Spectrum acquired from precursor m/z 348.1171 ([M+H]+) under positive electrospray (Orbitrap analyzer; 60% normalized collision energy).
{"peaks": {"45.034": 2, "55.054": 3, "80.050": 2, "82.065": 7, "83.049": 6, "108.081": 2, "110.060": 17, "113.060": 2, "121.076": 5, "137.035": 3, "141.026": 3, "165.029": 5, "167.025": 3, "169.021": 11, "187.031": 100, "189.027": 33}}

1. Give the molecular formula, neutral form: C14H16F3N3O4
2. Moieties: carboxylic acid; methoxy; urea; pyridine; pyrrolidine; trifluoromethyl
3. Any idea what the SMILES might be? N(C(=O)N1CCC(COC)(C(=O)O)C1)c1ccc(C(F)(F)F)nc1
